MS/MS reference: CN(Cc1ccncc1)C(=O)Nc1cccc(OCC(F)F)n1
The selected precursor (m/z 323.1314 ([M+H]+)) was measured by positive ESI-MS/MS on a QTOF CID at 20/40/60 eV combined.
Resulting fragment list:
+++ (> 30 %): [80.0498,121.0769,123.0926]
++ (5–30 %): [92.0501,94.0656,107.0609,119.0247,201.0476,323.1319]
